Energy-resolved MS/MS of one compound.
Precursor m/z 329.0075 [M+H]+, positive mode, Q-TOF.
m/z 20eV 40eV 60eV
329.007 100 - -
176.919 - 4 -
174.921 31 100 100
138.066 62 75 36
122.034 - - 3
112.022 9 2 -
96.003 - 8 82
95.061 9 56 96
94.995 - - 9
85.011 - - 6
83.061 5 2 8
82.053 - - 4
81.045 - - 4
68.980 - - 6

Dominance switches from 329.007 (C11H14BrN4OS+) to 174.921 (C5H4BrS+) across the collision energy range.
For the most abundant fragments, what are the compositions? 174.921 C5H4BrS+, 138.066 C6H8N3O+, 96.003 C5H4S+, 95.061 C5H7N2+
Molecular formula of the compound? C11H13BrN4OS
Structure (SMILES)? Cn1nccc1CNC(=O)NCc1ccc(Br)s1
